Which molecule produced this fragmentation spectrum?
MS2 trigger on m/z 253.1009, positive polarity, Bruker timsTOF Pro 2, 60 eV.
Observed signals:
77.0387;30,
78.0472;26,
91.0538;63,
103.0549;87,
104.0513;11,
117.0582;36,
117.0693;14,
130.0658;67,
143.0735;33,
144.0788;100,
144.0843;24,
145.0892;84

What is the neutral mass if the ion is [M+H-CH3OH]+? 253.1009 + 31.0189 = 284.1198 Da.
Searched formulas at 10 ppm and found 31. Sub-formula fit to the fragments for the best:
C13H20N2O3S +1.3 ppm, 100%
C8H15F3N6O2 -3.6 ppm, 96%
C9H19F2N4O2P -5.4 ppm, 96%
C13H17FN2O4 +9.2 ppm, 96%
C13H20N2O3S was retained as the molecular formula: +1.3 ppm, RDBE 5, best fragment agreement.
Sub-formulas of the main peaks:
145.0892 C10H11N+, loss of C2H6NO2S
144.0788 C10H10N+, loss of C2H7NO2S
130.0658 C9H8N+, loss of C3H9NO2S
103.0549 C8H7+, loss of C4H10N2O2S
91.0538 C7H7+, loss of C5H10N2O2S; benzyl/tropylium
Candidate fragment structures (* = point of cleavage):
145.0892 *CCN1CCc2ccc(*)cc21
144.0788 *CCN1CCc2ccc(*)cc21
130.0658 *CN1CCc2ccc(*)cc21
Taken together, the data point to COCCN1CCc2ccc(S(=O)(=O)N(C)C)cc21 (C13H20N2O3S).
